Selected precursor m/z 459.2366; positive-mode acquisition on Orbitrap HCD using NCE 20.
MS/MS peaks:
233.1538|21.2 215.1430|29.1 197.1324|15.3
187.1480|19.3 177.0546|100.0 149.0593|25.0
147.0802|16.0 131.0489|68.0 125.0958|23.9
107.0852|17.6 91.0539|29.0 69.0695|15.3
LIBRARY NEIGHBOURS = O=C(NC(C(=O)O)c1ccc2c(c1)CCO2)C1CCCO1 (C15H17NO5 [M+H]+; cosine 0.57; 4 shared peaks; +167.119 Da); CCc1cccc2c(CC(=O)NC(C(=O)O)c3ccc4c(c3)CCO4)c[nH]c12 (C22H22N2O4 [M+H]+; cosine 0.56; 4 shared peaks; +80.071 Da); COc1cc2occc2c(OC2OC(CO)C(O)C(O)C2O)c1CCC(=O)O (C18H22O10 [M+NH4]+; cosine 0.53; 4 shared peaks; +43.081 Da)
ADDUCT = [M+H]+
FORMULA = C26H34O7
DIAGNOSTIC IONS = 69.0695 = prenyl cation
CLASS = Fatty Acyls / Fatty acids and conjugates
GROUPS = carboxylic acid, ester, methoxy, epoxide, prenyl
NAME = fumagillin
SMILES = COC1C(OC(=O)C=CC=CC=CC=CC(=O)O)CCC2(CO2)C1C1(C)OC1CC=C(C)C
REPORTED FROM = Aspergillus fumigatus, Aspergillus terreus
